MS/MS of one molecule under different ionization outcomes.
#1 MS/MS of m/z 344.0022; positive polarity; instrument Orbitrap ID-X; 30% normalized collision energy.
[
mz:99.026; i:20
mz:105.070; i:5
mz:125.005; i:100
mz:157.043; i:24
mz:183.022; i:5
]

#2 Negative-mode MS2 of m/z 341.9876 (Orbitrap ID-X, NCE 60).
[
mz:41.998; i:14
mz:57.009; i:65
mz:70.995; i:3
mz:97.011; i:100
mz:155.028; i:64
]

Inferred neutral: 342.9949 from 344.0022 as [M+H]+, 342.9949 from 341.9876 as [M-H]-
Formula: C13H11Cl2N3O2S
Fragments: from the [M+H]+ precursor, 183.022 C7H7N2O2S+; 157.043 C6H9N2OS+; 125.005 C6H5OS+; 99.026 C5H7S+
Smiles: Cc1ccsc1C(=O)NNC(=O)Nc1ccc(Cl)c(Cl)c1
